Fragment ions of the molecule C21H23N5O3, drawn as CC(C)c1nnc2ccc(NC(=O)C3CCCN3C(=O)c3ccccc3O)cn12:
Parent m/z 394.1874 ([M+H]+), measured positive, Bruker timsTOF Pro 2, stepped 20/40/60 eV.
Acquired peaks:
70.065	13	C4H8N+
81.045	6	C4H5N2+
108.056	37
121.029	3	C7H5O2+
177.114	63	C9H13N4+
205.109	8	C10H13N4O+
274.167	100	C14H20N5O+
394.188	83	C21H24N5O3+
Ion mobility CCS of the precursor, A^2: 202.8
